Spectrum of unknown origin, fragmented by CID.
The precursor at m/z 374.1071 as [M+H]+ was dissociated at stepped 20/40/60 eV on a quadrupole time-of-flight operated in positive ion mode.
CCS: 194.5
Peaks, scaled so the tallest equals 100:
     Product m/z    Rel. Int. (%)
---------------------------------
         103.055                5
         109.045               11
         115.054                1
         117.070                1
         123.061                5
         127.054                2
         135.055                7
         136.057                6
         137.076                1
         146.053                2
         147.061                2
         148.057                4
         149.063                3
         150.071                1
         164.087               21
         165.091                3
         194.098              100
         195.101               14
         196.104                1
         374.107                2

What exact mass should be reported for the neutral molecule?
373.0993
Calculated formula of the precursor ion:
C19H18ClFN3O2+
Assign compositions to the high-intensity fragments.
194.098 C11H13FNO+, 164.087 C10H11FN+, 109.045 C7H6F+
Formula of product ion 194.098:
C11H13FNO+
Anyone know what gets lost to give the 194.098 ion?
C8H5ClN2O
Do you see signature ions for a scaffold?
109.045 = fluorobenzyl
Top-ranked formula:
C19H17ClFN3O2
Total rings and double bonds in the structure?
12
Substructure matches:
tertiary amine, benzene ring, morpholine, aryl fluoride, aryl chloride
Best-matching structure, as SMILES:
Fc1cccc(C2CN(Cc3nc(-c4cccc(Cl)c4)no3)CCO2)c1
What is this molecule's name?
4-{[3-(3-chlorophenyl)-1,2,4-oxadiazol-5-yl]methyl}-2-(3-fluorophenyl)morpholine
